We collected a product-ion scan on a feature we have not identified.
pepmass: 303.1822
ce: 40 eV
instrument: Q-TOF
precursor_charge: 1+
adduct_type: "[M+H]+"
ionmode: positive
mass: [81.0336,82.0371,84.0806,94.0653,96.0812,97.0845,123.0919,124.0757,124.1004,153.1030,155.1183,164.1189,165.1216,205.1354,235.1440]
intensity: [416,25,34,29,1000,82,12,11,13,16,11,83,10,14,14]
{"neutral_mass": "302.1743", "precursor_ion": "C16H23N4O2+", "fragments": "164.1189 C9H14N3+; 96.0812 C6H10N+; 84.0806 C5H10N+; 81.0336 C5H5O+", "formula": "C16H22N4O2", "rdbe": "8", "groups": "amide, tertiary amine, pyrrolidine, furan, pyrazole", "smiles": "CN(Cc1ccco1)C(=O)CN1CCCC1Cn1cccn1", "name": "N-[(furan-2-yl)methyl]-N-methyl-2-{2-[(1H-pyrazol-1-yl)methyl]pyrrolidin-1-yl}acetamide"}
